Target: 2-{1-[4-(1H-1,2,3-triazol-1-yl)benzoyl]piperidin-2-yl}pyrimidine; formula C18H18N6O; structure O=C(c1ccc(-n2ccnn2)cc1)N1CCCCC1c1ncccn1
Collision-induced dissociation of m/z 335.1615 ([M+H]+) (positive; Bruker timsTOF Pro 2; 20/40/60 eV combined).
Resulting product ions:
Big peaks, above 30% of base peak: 144.0454. Mid-size peaks, 5-30%: 75.0229 / 89.0386 / 104.0260 / 116.0499 / 172.0512 / 335.1617. Small peaks, below 5%: 162.1032 / 307.1561.
